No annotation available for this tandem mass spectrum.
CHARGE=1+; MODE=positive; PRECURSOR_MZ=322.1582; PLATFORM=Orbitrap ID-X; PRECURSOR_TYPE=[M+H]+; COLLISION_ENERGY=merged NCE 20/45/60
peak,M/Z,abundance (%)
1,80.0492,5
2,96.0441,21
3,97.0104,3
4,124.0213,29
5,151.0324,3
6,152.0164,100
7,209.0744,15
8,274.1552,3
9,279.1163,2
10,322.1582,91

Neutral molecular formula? C16H23N3O2S. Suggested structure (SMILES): CSc1ncccc1C(=O)N1CCCN(C2CCOC2)CC1. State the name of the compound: 1-[2-(methylsulfanyl)pyridine-3-carbonyl]-4-(oxolan-3-yl)-1,4-diazepane.
